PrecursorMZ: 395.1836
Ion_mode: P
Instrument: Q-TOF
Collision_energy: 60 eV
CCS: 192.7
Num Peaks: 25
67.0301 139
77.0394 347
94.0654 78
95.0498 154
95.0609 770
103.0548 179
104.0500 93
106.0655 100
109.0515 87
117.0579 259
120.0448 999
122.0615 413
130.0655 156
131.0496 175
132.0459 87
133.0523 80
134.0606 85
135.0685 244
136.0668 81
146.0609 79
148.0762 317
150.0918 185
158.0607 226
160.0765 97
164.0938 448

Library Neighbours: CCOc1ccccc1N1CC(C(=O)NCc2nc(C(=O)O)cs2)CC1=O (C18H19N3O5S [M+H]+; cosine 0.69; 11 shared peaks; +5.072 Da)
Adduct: [M+H]+
Formula: C20H22N6O3
Precursor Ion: C20H23N6O3+
Fragments: 164.0938 C7H10N5+; 158.0607 C10H8NO+; 148.0762 C9H10NO+; 122.0615 C7H8NO+; 120.0448 C7H6NO+; 117.0579 C8H7N+; 95.0609 C5H7N2+; 77.0394 C6H5+
Diagnostic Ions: 77.0394 = phenyl
Smiles: CCNc1cnc(-c2noc(C3CC(=O)N(c4ccccc4OCC)C3)n2)cn1
Name: 1-(2-ethoxyphenyl)-4-{3-[5-(ethylamino)pyrazin-2-yl]-1,2,4-oxadiazol-5-yl}pyrrolidin-2-one
